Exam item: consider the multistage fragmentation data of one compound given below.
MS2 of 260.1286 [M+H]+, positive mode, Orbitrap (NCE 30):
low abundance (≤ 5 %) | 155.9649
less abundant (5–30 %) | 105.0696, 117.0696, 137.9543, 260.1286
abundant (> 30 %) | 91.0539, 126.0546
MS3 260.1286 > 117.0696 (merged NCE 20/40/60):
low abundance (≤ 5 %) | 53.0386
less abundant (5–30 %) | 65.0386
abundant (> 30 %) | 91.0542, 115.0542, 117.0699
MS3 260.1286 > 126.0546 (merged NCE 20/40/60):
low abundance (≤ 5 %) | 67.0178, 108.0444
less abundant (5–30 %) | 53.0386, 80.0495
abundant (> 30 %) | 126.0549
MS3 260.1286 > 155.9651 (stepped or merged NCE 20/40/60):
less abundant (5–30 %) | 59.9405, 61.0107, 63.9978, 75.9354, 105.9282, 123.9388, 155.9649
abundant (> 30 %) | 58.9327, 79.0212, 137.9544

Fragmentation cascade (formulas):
C15H18NO3+ -(C6H9NO3)-> C9H9+
C15H18NO3+ -(C9H10O)-> C6H8NO2+
Deduce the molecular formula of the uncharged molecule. C15H17NO3
Q: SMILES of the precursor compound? Cc1c(O)c(=O)ccn1C(CO)Cc1ccccc1
